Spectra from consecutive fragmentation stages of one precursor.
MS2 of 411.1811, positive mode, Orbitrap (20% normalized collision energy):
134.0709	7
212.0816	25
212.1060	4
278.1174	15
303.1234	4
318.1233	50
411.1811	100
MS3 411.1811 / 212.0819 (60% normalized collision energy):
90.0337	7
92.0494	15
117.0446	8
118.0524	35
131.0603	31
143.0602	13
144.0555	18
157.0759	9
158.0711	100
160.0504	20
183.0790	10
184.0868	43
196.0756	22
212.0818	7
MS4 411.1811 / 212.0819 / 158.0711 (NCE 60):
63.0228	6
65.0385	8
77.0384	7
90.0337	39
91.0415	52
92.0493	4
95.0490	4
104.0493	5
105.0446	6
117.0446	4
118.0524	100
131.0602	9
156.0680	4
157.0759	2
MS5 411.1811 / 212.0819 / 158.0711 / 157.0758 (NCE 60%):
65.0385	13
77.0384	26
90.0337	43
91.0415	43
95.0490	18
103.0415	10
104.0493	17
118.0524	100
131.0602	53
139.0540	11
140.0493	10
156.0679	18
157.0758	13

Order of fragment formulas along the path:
C25H23N4O2+, minus C13H13NO gives C12H10N3O+, minus C3H2O gives C9H8N3+
ADDUCT	[M+H]+
FORMULA	C25H22N4O2
SMILES	COc1ccccc1C1C(C(=O)Nc2ccccc2)=C(C)Nc2nc3ccccc3n21
